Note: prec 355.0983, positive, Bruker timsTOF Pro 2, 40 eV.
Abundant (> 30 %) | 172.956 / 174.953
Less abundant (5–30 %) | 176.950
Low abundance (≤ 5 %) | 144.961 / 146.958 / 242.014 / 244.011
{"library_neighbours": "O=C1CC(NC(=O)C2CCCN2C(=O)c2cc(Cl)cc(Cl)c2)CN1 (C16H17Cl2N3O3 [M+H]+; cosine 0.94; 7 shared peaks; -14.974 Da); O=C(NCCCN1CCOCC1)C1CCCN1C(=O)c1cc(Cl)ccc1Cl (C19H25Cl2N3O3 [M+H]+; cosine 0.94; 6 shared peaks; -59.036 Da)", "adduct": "[M+H]+", "neutral_mass": "354.0902", "formula": "C17H20Cl2N2O2", "rdbe": "8", "smiles": "O=C(NC1CCCC1)C1CCCN1C(=O)c1cc(Cl)ccc1Cl"}
